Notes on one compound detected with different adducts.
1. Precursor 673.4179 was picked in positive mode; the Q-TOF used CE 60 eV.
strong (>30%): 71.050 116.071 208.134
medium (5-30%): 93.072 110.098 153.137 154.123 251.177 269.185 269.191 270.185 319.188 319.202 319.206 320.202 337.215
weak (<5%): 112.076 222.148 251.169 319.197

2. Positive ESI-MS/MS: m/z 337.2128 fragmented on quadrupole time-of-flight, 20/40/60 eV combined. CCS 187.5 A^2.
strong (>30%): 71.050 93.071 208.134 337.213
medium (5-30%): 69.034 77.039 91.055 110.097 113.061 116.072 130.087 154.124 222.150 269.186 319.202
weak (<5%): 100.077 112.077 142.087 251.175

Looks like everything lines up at 336.2053 from 673.4179 as [2M+H]+; 336.2055 from 337.2128 as [M+H]+ neutral.
FORMULA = C18H28N2O4
FRAGMENTS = from the [2M+H]+ precursor, 116.071 C5H10NO2+, 112.076 C6H10NO+, 110.098 C7H12N+, 93.072 C7H9+, 71.050 C4H7O+
SMILES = C1CC(NC(=O)C2CCCO2)CCC12CN(C(=O)C1CC1)CCO2
